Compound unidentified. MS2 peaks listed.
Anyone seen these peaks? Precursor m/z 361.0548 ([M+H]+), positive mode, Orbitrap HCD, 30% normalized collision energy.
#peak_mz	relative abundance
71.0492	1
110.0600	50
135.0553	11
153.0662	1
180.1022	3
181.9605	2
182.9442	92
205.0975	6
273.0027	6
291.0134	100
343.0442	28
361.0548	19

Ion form [M+H]+; neutral M computed as 361.0548 - 1.0073 = 360.0475.
Elemental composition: C17H17BrN2O2, +0.5 ppm, RDBE 10.
Key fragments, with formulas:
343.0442 C17H16BrN2O+, loss of water (H2O)
291.0134 C13H12BrN2O+, loss of C4H6O
273.0027 C13H10BrN2+, loss of C4H8O2
205.0975 C11H13N2O2+, loss of C6H5Br
182.9442 C7H4BrO+, loss of C10H14N2O
135.0553 C7H7N2O+, loss of C10H11BrO
Explained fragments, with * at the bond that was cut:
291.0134 *Nc1cccc(NC(=O)c2ccccc2Br)c1
205.0975 *C(=O)Nc1cccc(NC(=O)CCC)c1
182.9442 *C(=O)c1ccccc1Br
The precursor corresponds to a C17H17BrN2O2 species with structure CCCC(=O)Nc1cccc(NC(=O)c2ccccc2Br)c1.
Predicted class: Benzenoids > Benzene and substituted derivatives > Anilides
